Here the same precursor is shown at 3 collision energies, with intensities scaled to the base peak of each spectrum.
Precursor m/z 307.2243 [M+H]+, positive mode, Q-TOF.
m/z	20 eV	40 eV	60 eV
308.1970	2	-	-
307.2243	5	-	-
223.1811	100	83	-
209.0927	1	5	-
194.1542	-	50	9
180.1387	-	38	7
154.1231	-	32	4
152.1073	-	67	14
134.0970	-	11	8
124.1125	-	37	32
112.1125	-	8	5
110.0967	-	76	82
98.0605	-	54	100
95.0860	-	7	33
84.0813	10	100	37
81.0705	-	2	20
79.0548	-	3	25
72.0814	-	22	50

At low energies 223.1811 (C13H23N2O+) dominates the spectrum; 98.0605 (C5H8NO+) does so at high energies.
fragments	223.1811 C13H23N2O+; 194.1542 C12H20NO+; 180.1387 C11H18NO+; 154.1231 C9H16NO+; 152.1073 C9H14NO+; 134.0970 C9H12N+; 124.1125 C8H14N+; 110.0967 C7H12N+
formula	C15H26N6O
smiles	Cn1nnnc1CN1CCCC(CC(=O)N2CCCC2)CC1
name	2-{1-[(1-methyl-1H-1,2,3,4-tetrazol-5-yl)methyl]azepan-4-yl}-1-(pyrrolidin-1-yl)ethan-1-one
